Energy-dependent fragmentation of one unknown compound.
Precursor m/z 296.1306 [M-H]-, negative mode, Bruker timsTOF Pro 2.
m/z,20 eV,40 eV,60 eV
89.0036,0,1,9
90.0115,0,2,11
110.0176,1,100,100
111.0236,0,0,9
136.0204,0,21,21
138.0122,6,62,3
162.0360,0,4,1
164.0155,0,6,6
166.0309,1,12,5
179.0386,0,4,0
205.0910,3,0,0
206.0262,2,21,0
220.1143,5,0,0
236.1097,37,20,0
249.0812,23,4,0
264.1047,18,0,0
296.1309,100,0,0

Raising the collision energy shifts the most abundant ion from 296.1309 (C15H19FNO4-) to 110.0176 (C6H3FO-).
Product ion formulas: 264.1047 C14H15FNO3-, 249.0812 C13H12FNO3-, 236.1097 C13H15FNO2-, 206.0262 C10H5FNO3-, 166.0309 C8H5FNO2-, 138.0122 C7H3FO2-, 136.0204 C7H3FNO-, 110.0176 C6H3FO-. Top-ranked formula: C15H20FNO4. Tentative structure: COC(=O)C(CC(C)C)N(C)C(=O)c1ccc(O)c(F)c1.
